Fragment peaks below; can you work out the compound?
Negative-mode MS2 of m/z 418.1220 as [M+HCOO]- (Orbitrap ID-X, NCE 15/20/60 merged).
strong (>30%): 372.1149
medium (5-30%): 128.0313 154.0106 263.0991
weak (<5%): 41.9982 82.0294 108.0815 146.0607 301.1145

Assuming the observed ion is [M+HCOO]-, M is 418.1220 - 44.9982 = 373.1238 Da.
Searched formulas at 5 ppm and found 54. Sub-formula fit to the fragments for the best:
C19H17F2N3O3 0.0 ppm, 99%
C10H19F3N7O3P -0.3 ppm, 100%
C13H19N5O8 +1.2 ppm, 100%
C14H17F6N3O2 +3.5 ppm, 100%
Peak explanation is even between C19H17F2N3O3 and C13H19N5O8. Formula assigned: C19H17F2N3O3 (0.0 ppm, RDBE 12).
Sub-formulas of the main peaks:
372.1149 C19H16F2N3O3-, loss of formic acid from the adduct (CH2O2)
154.0106 C7H2F2NO-, loss of C13H16N2O4
41.9982 CNO-, loss of C19H18F2N2O4; cyanate
Each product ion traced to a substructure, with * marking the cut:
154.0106 *C(=O)Nc1ccc(F)c(F)c1
Conclusion: GLP-26, C19H17F2N3O3, C#CCNC(=O)C(=O)c1c(C)c(C(=O)Nc2ccc(F)c(F)c2)n(C)c1C.
